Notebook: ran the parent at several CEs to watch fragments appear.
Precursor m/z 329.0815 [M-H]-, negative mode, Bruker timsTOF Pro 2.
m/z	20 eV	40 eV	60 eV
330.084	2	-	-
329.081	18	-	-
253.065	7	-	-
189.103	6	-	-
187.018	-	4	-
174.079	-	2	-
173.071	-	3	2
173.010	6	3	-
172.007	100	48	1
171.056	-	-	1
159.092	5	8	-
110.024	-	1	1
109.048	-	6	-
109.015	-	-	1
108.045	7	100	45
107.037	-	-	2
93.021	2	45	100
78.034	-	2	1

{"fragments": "172.007 C6H6NO3S-; 108.045 C6H6NO-", "formula": "C13H18N2O6S", "smiles": "COCC1(C(=O)O)CCCN1S(=O)(=O)c1cncc(OC)c1"}
